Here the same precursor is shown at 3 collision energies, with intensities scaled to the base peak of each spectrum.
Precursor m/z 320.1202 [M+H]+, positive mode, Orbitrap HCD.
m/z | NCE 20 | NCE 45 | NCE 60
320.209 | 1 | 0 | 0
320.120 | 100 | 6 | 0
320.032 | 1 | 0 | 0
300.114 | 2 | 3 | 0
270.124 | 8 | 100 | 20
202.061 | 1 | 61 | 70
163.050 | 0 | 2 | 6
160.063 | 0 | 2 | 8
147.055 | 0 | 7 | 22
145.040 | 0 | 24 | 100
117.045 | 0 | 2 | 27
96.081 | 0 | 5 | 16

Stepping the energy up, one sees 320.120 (C16H16F2N3O2+) lose its lead to 145.040 (C8H5N2O+).
- Label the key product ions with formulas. 270.124 C15H16N3O2+, 202.061 C10H8N3O2+, 147.055 C8H7N2O+, 145.040 C8H5N2O+, 117.045 C7H5N2+, 96.081 C6H10N+
- Molecular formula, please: C16H15F2N3O2
- Any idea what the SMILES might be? O=C(c1cc2ccncc2c(=O)[nH]1)N1CCC2(CC1)CC2(F)F
